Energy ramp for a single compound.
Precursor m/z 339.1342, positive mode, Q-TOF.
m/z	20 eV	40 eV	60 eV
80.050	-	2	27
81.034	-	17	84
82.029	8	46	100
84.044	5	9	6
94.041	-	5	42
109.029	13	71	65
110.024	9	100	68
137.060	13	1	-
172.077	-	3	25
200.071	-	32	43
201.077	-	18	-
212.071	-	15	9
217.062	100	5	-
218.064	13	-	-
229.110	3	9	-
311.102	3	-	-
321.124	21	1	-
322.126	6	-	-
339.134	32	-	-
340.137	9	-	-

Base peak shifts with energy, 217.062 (C11H9N2O3+) first, then 82.029 (C4H4NO+) at the top of the ramp.
1. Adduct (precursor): [M+H]+
2. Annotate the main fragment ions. 321.124 C19H17N2O3+; 217.062 C11H9N2O3+; 212.071 C13H10NO2+; 201.077 C12H11NO2+; 200.071 C12H10NO2+; 172.077 C11H10NO+; 137.060 C8H9O2+; 110.024 C5H4NO2+
3. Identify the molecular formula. C19H18N2O4
4. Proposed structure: o1nc(C)cc1C(=O)Nc1ccccc1Oc1ccc(OCC)cc1
